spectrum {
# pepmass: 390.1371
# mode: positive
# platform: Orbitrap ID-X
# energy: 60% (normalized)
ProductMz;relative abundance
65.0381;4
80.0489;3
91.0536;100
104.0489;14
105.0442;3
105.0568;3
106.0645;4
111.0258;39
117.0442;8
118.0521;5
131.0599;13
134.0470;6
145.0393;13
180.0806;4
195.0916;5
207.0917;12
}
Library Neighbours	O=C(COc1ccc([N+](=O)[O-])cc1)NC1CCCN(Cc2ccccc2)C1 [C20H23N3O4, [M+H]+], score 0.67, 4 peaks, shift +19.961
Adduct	[M+H]+
Neutral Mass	389.1310
Formula	C21H19N5OS
Precursor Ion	C21H20N5OS+
Fragments	111.0258 C6H7S+; 91.0536 C7H7+
Smiles	O=C(NCCc1cccs1)c1nnn(Cc2ccccc2)c1-c1ccncc1
